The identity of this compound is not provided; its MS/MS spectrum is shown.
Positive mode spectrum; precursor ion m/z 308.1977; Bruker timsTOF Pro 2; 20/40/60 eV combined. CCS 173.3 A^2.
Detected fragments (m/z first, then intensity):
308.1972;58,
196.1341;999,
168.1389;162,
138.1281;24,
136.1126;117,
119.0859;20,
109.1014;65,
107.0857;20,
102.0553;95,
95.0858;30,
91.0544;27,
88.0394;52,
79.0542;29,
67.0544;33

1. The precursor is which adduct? [M+H]+
2. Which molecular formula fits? C16H25N3O3
3. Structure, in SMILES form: CCCc1noc(CN2C(C(=O)OC)CC3CCCCC32)n1
